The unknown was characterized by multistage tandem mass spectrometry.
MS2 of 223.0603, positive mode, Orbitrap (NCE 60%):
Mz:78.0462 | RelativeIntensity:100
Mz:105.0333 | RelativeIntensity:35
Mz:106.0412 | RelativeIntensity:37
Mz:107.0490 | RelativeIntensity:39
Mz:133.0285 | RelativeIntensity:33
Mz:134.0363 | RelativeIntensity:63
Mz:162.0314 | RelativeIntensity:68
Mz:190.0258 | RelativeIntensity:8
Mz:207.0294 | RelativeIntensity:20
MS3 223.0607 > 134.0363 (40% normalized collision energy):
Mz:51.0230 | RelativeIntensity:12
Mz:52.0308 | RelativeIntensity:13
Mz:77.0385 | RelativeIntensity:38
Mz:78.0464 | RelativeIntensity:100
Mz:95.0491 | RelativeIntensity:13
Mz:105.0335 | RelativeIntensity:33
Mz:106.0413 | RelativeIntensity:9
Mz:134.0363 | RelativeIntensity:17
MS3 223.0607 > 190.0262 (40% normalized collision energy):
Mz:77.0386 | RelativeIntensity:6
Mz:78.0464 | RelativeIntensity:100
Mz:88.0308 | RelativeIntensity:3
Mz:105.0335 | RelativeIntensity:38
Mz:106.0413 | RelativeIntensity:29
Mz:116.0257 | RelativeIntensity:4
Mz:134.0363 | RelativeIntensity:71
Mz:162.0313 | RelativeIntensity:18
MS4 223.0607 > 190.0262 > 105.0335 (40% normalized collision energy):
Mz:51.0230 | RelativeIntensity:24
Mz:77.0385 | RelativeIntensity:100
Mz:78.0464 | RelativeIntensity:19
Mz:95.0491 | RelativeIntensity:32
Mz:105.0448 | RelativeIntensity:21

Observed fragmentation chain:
C11H11O5+ -(C3H5O3)-> C8H6O2+
C11H11O5+ -(CH5O)-> C10H6O4+
1. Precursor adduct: [M+H]+
2. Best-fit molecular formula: C11H10O5
3. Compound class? Hydroxycoumarins
4. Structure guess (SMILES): COc1cc2ccc(=O)oc2c(O)c1OC
5. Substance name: Fraxidin
